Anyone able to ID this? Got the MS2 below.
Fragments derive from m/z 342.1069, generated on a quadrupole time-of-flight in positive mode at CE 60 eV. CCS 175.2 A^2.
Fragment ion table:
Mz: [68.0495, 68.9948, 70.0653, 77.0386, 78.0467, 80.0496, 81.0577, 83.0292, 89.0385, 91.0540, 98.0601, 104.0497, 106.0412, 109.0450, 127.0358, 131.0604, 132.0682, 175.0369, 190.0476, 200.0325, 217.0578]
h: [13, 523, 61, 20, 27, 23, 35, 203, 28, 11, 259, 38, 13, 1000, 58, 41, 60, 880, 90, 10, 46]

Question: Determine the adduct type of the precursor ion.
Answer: [M+H]+
Question: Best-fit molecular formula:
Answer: C15H14F3N3O3
Question: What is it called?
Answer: 1-methyl-4-(3-{[4-(trifluoromethoxy)phenyl]methyl}-1,2,4-oxadiazol-5-yl)pyrrolidin-2-one
Question: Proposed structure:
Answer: O(c1ccc(Cc2noc(C3CC(=O)N(C)C3)n2)cc1)C(F)(F)F
